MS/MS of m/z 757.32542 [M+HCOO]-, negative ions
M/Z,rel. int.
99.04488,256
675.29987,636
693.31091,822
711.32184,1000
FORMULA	C35H52O15
PRECURSOR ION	C36H53O17-
FRAGMENTS	711.32184 C35H51O15-; 693.31091 C35H49O14-; 675.29987 C35H47O13-; 99.04488 C5H7O2-
NEUTRAL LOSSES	CH2O2 (formic acid from the adduct) to 711.32184
NAME	3-{[6-Deoxy-4-O-(beta-D-glucopyranosyl)-alpha-L-mannopyranosyl]oxy}-14,16-dihydroxy-19-oxocard-20(22)-enolide
SMILES	O(C1OC(CO)C(O)C(O)C1O)C1C(C)OC(OC2CCC3(C=O)C(CCC4C3CCC3(C)C(C5=CC(=O)OC5)C(O)CC43O)C2)C(O)C1O
INSTRUMENT	Orbitrap ID-X
COLLISION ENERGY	20% (normalized)
